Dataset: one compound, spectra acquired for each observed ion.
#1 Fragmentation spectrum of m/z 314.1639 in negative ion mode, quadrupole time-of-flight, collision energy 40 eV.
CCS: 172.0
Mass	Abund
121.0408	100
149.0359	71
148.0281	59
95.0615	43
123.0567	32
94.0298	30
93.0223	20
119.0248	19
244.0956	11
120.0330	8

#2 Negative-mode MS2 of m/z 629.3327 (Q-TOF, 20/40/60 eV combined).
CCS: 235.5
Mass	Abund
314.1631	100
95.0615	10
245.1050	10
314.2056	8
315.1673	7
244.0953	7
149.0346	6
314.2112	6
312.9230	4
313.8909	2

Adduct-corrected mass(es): 315.1712 from 314.1639 as [M-H]-, 315.1700 from 629.3327 as [2M-H]-.
1. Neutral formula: C16H21N5O2
2. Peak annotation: from the [2M-H]- precursor, 314.1631 C16H20N5O2-, 245.1050 C12H13N4O2-, 149.0346 C7H5N2O2-, 95.0615 C5H7N2-
3. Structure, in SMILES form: Cc1n[nH]c(C(=O)NCc2cc(OC3CCNC3)ccn2)c1C
